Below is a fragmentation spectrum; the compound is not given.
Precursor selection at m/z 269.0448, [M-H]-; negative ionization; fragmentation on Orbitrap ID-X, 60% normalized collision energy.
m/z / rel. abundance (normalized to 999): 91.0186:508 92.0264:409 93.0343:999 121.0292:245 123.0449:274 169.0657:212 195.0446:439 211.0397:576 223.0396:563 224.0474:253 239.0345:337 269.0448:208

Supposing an [M-H]- ion, M works out to 269.0448 + 1.0073 = 270.0521 Da.
Searched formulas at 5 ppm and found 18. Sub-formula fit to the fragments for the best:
C7H14N2O7S -0.4 ppm, 80%
C13H12F2O2S -2.0 ppm, 91%
C15H10O5 -2.8 ppm, 100%
C7H12ClFN4O4 -3.8 ppm, 84%
Fragment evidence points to C15H10O5; deviation -2.8 ppm, 11 rings plus double bonds.
Product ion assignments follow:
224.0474 C14H8O3-, loss of CHO2
223.0396 C14H7O3-, loss of CH2O2
93.0343 C6H5O-, loss of C9H4O4
92.0264 C6H4O-, loss of C9H5O4
91.0186 C6H3O-, loss of C9H6O4
Possible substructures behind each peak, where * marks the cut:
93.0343 *c1ccc(O)cc1
92.0264 *c1ccc(O)cc1
91.0186 *c1ccc(O)cc1
The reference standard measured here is 3,7,4'-Trihydroxyflavone, C15H10O5, O=c1c(O)c(-c2ccc(O)cc2)oc2cc(O)ccc12.
NPClassifier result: Shikimates and Phenylpropanoids; Flavonoids; Flavonols
From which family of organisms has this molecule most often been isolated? Fabaceae
